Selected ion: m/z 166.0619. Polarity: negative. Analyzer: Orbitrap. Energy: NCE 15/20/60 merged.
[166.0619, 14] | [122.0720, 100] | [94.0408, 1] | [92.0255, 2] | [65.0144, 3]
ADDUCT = [M-H]-
FORMULA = C7H9N3O2
PRECURSOR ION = C7H8N3O2-
FRAGMENTS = 122.0720 C6H8N3-
SMILES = CCNc1cncc(C(=O)O)n1
